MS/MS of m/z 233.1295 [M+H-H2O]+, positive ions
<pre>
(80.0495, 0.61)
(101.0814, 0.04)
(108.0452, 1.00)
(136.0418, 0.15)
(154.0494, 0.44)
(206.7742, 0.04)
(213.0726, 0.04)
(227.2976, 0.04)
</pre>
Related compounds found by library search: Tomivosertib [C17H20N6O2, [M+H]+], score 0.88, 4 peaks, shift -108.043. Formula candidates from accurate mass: C10H19FN2O4 (-0.4 ppm), C13H18N2O3 (+4.2 ppm), C10H22N2O3S (-9.3 ppm); 10 CHNOPSFCl formulas within 10 ppm. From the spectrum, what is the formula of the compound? C13H18N2O3. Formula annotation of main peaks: 136.0418 C7H6NO2+, 108.0452 C6H6NO+, 80.0495 C5H6N+. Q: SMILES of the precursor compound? O=C(NC1CCCCC1O)c1ncoc1C1CC1. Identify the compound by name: 5-cyclopropyl-N-[(1S,2S)-2-hydroxycyclohexyl]-1,3-oxazole-4-carboxamide. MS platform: Bruker timsTOF Pro 2. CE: 40 eV.
